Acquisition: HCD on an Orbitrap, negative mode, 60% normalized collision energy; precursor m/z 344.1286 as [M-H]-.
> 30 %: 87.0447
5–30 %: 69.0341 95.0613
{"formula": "C14H23N3O5S", "smiles": "CCn1cc(S(=O)(=O)N2CCC(O)(C(C)(C)C(=O)O)CC2)cn1"}
